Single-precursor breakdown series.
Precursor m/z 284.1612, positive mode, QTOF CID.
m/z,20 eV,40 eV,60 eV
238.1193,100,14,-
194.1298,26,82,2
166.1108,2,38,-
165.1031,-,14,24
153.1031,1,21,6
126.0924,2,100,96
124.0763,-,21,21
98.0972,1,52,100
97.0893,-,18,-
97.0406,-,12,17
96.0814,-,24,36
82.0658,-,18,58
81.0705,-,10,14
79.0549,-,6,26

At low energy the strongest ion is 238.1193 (C11H16N3O3+), but at high energy 98.0972 (C6H12N+) outgrows it.
Ionized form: [M+H]+. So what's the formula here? C13H21N3O4. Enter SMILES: CCOCC1CCCCN1C(=O)Cn1nc(C)oc1=O.
